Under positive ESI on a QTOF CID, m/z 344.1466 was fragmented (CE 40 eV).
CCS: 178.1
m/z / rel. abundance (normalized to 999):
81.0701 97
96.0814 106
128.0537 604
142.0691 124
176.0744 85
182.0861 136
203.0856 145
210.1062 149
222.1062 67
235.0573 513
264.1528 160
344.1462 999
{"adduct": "[M+H]+", "fragments": "264.1528 C14H22N3S+; 210.1062 C10H16N3S+; 128.0537 C6H10NS+", "formula": "C15H25N3O2S2", "rdbe": "5", "groups": "aniline nitrogen; piperidine", "smiles": "CS(=O)(=O)CC1CCCN(c2nc(C3CCCCC3)ns2)C1", "name": "1-(3-cyclohexyl-1,2,4-thiadiazol-5-yl)-3-(methanesulfonylmethyl)piperidine"}
